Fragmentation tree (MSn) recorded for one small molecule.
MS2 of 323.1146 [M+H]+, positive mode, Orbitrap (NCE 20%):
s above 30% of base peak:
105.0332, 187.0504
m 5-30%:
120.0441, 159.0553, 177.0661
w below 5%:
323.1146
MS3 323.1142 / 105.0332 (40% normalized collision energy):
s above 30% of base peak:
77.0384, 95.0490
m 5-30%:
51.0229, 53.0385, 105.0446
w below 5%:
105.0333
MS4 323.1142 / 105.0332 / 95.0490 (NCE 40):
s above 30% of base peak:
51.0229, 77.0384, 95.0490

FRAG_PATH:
C17H15N4O3+, minus C10H10N4O2 gives C7H5O+
1. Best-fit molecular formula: C17H14N4O3
2. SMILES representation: O=C(Cn1cnc2ccccc2c1=O)NNC(=O)c1ccccc1
